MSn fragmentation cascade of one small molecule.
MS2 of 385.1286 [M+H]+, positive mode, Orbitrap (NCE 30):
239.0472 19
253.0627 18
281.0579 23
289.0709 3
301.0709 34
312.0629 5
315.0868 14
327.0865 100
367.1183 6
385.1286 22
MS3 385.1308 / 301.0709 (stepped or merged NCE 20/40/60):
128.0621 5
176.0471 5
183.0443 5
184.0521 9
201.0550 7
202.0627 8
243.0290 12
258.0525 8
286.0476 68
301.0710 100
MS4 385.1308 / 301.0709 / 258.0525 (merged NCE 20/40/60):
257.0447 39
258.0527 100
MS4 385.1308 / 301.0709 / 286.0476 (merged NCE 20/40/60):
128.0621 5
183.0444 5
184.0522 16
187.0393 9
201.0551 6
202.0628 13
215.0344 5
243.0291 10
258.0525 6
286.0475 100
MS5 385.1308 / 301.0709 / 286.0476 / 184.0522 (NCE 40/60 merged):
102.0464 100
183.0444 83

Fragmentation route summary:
C21H21O7+, minus C5H8O gives C16H13O6+, minus C2H3O gives C14H10O5+
C21H21O7+, minus C5H8O gives C16H13O6+, minus CH3 gives C15H10O6+
Deduce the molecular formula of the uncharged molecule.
C21H20O7
What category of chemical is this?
Benzopyrans / 1-benzopyrans
Give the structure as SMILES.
COc1c2c(c(O)c3c(=O)c4c(OC)cccc4oc13)C1CCCC(C)(O2)O1
